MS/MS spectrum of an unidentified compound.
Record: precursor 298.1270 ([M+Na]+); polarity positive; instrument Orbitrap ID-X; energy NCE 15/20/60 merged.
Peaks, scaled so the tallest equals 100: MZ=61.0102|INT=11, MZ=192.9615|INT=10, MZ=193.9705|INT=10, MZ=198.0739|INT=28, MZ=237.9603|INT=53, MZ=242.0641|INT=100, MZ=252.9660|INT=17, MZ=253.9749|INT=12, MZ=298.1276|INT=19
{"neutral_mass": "275.1369", "precursor_ion": "C12H21NNaO6+", "fragments": "242.0641 C8H13NNaO6+; 198.0739 C7H13NNaO4+", "neutral_losses": "C4H8 (butene) to 242.0641; C5H8O2 (C5H8O2 (Boc group as isobutene + CO2)) to 198.0739", "formula": "C12H21NO6", "rdbe": "3", "groups": "ester; alcohol; methoxy; carbamate; morpholine", "smiles": "COC(=O)C1CN(C(=O)OC(C)(C)C)CC(CO)O1"}
